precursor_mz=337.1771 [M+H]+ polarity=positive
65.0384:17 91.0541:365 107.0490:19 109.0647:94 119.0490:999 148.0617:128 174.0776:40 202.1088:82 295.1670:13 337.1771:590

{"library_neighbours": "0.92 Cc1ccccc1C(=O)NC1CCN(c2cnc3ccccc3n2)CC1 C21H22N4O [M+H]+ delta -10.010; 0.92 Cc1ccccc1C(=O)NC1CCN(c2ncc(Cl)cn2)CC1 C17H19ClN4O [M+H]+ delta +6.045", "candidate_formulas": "C18H20N6O (-0.1 ppm), C10H21F5N6O (+0.4 ppm), C12H25ClF4N4 (-1.7 ppm); 20 CHNOPSFCl formulas within 5 ppm", "formula": "C18H20N6O", "fragments": "148.0617 C6H6N5+, 119.0490 C8H7O+, 91.0541 C7H7+", "smiles": "Cc1ccccc1C(=O)NC1CCN(c2ncnc3nc[nH]c23)CC1", "instrument": "Orbitrap ID-X", "collision_energy": "merged NCE 20/30/60"}
